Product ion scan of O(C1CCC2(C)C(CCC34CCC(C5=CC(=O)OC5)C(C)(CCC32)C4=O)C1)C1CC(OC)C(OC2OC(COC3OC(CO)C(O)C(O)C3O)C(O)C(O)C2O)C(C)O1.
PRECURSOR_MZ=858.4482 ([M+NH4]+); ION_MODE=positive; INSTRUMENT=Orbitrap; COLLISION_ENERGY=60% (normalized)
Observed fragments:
**tall (30-100%)** 69.033, 85.028, 95.049, 97.028
**medium (5-30%)** 61.028, 67.054, 71.049, 81.033, 85.064, 109.028, 113.059, 127.039
